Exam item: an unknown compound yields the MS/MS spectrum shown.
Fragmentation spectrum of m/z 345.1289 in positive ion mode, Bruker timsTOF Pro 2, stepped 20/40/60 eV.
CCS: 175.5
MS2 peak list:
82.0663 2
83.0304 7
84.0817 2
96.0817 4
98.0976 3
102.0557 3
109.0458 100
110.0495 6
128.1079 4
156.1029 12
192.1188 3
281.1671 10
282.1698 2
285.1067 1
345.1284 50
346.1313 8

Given [M+H]+, one obtains M = 345.1289 - 1.0073 = 344.1216 Da.
Of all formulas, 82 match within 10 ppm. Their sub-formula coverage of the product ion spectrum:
C15H19ClF2N4O +0.2 ppm, 89%
C14H19F2N4O2P +0.7 ppm, 89%
C10H16F4N6O3 -1.1 ppm, 88%
C11H20F3N4O3P -2.6 ppm, 89%
C15H21FN2O4S +3.0 ppm, 94%
Most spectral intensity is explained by C15H21FN2O4S; it sits at +3.0 ppm with RDBE 6.
What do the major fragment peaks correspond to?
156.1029 C8H14NO2+, loss of C7H8FNO2S
128.1079 C7H14NO+, loss of C8H8FNO3S
109.0458 C7H6F+, loss of C8H16N2O4S; fluorobenzyl
102.0557 C4H8NO2+, loss of C11H14FNO2S
96.0817 C6H10N+, loss of C9H12FNO4S
Pieces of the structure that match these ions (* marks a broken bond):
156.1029 *C1CCN(C(=O)COC)CC1
128.1079 *CC(=O)N1CCC(*)CC1
109.0458 *Cc1cccc(F)c1
In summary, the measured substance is COCC(=O)N1CCC(NS(=O)(=O)Cc2cccc(F)c2)CC1, of composition C15H21FN2O4S.
